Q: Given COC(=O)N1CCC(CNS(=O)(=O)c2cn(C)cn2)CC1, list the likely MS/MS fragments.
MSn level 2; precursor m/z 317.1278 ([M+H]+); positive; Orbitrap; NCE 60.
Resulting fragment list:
strong (>30%): 163.0182
medium (5-30%): 42.0340 [C2H4N+] 58.0653 [C3H8N+] 81.0701 [C6H9+] 82.0654 [C5H8N+] 96.0811 [C6H10N+] 98.0968 [C6H12N+] 102.0554 [C4H8NO2+] 174.0344 [C5H8N3O2S+]
weak (<5%): 79.0545 [C6H7+] 84.0811 [C5H10N+] 156.1028 [C8H14NO2+]
